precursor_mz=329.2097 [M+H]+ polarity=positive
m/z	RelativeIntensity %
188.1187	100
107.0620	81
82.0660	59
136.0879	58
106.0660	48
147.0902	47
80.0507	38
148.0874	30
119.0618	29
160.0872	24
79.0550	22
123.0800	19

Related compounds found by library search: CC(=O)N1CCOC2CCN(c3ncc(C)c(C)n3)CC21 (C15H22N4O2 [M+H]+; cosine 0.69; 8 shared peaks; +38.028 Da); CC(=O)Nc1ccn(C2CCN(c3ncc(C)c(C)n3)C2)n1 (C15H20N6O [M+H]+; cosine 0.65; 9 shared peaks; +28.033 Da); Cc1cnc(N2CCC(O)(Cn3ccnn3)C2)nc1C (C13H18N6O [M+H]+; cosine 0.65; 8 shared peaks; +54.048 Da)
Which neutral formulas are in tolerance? C16H28F4O2 (-0.4 ppm), C17H24N6O (+3.9 ppm), C22H26F2 (+6.6 ppm), C18H29FO4 (-7.8 ppm); 24 CHNOPSFCl formulas within 10 ppm
What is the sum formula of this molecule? C17H24N6O
For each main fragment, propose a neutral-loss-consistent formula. 188.1187 C11H14N3+, 136.0879 C7H10N3+, 107.0620 C6H7N2+, 82.0660 C5H8N+, 80.0507 C5H6N+
Annotation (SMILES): COCc1nc(C)cc(N2CCC(c3nncn3C3CC3)CC2)n1
What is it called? 4-[4-(4-cyclopropyl-4H-1,2,4-triazol-3-yl)piperidin-1-yl]-2-(methoxymethyl)-6-methylpyrimidine
MS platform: Bruker timsTOF Pro 2
Which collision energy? 60 eV
Collision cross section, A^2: 180.2
